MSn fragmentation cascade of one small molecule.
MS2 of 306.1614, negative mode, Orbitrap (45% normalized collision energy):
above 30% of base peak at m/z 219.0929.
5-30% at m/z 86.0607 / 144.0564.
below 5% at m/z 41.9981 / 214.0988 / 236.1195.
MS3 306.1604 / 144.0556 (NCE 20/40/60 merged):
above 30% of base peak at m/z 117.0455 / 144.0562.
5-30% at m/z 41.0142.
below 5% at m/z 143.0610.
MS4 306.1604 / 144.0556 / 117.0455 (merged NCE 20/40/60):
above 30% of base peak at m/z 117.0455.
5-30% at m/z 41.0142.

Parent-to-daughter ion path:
C19H20N3O-, minus C11H14O gives C8H6N3-, minus CHN gives C7H5N2-
How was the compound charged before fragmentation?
[M-H]-
Chemical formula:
C19H21N3O
Connectivity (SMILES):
CC(C)C(=O)NC(Cc1ccccc1)c1nc2ccccc2[nH]1
